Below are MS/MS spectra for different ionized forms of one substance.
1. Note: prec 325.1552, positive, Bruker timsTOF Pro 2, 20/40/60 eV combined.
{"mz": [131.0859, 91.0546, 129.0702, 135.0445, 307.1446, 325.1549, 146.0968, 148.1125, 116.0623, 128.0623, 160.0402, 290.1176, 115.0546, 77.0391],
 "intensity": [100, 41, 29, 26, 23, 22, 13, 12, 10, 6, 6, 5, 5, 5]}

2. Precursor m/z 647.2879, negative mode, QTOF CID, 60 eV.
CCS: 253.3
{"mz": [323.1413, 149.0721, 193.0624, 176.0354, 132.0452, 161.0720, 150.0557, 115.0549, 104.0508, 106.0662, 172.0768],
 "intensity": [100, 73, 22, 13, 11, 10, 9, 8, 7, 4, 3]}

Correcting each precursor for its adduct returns 324.1479 from 325.1552 as [M+H]+; 324.1476 from 647.2879 as [2M-H]-.
Formula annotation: C19H20N2O3
What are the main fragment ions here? from the [M+H]+ precursor, 307.1446 C19H19N2O2+, 135.0445 C8H7O2+, 131.0859 C10H11+, 129.0702 C10H9+, 91.0546 C7H7+
Deduced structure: O=C(NCc1cccc(C(=O)O)c1)NCC1CCc2ccccc21
